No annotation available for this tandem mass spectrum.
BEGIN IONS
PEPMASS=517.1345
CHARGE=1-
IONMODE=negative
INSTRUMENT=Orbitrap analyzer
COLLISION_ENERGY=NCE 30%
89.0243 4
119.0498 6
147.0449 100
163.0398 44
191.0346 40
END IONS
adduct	[M-H]-
neutral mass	518.1424
fragments	191.0346 C10H7O4-, 163.0398 C9H7O3-, 147.0449 C9H7O2-, 119.0498 C8H7O-, 89.0243 C3H5O3-
formula	C25H26O12
rdbe	13
name	10-O-Coumaroyl-10-O-deacetylasperuloside
smiles	O=C(C=Cc1ccc(O)cc1)OCC1=CC2OC(=O)C3=COC(OC4OC(CO)C(O)C(O)C4O)C1C32
